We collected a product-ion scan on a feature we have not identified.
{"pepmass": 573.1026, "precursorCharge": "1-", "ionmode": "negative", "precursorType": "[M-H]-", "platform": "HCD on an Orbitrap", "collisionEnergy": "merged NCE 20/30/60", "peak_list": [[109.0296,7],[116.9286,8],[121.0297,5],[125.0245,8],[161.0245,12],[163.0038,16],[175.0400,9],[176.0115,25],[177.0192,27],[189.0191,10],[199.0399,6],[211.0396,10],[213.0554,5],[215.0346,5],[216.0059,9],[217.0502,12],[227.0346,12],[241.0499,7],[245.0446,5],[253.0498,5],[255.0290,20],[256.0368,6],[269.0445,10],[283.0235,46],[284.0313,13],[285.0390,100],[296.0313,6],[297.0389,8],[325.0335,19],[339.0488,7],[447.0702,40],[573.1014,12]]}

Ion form [M-H]-; neutral M computed as 573.1026 + 1.0073 = 574.1099.
At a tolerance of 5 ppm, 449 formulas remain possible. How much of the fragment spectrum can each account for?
C25H22F4O11 +0.1 ppm, 98%
C25H31ClO9S2 +0.1 ppm, 98%
C27H14N10O6 +0.2 ppm, 98%
C30H22O12 -2.2 ppm, 98%
Candidate C30H22O12 preferred (-2.2 ppm, RDBE 20); candidates such as C25H22F4O11 achieve the same coverage only with more heteroatom kinds.
Annotated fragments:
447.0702 C24H15O9-, loss of C6H6O3
325.0335 C17H9O7-, loss of C13H12O5
285.0390 C15H9O6-, loss of C15H12O6
283.0235 C15H7O6-, loss of C15H14O6
255.0290 C14H7O5-, loss of C16H14O7
177.0192 C9H5O4-, loss of C21H16O8
176.0115 C9H4O4-, loss of C21H17O8
For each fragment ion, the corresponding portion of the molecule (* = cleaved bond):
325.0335 *C1(*)C(=O)Oc2cc(O)c3c(c21)OC(c1ccc(O)c(O)c1)C(O)C3
285.0390 *C(=O)C1(*)c2c(O)cc(O)cc2OC1c1ccc(O)c(O)c1
255.0290 *C1(*)c2c(O)cc(O)cc2OC1c1ccc(O)c(O)c1
Chemical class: Phenylpropanoids and polyketides / 2-arylbenzofuran flavonoids
Identified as O=C1Oc2cc(O)c3c(c2C12c1c(O)cc(O)cc1OC2c1ccc(O)c(O)c1)OC(c1ccc(O)c(O)c1)C(O)C3 (molecular formula C30H22O12).
